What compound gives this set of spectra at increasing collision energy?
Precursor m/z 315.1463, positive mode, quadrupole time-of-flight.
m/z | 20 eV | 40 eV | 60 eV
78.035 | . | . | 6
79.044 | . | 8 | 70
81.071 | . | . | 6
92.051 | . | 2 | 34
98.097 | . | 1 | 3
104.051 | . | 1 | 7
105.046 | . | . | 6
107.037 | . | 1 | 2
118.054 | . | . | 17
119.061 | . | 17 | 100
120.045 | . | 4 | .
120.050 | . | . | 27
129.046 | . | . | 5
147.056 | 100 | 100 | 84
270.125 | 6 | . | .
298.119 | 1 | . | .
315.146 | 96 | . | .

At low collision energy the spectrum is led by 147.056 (C8H7N2O+); at high energy, 119.061 (C7H7N2+) takes over.
Adduct	[M+H]+
Fragments	147.056 C8H7N2O+; 119.061 C7H7N2+; 118.054 C7H6N2+; 92.051 C6H6N+; 79.044 C5H5N+
Formula	C16H18N4O3
Smiles	NC(=O)C1(NC(=O)c2cc(-c3ccncc3)on2)CCCCC1
Name	N-(1-carbamoylcyclohexyl)-5-(pyridin-4-yl)-1,2-oxazole-3-carboxamide
